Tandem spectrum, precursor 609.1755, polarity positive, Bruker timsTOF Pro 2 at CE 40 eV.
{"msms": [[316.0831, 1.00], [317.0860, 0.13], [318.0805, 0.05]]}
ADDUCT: [2M+Na]+
NEUTRAL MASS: 293.0931
FORMULA: C14H16ClN3O2
PRECURSOR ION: C28H32Cl2N6NaO4+
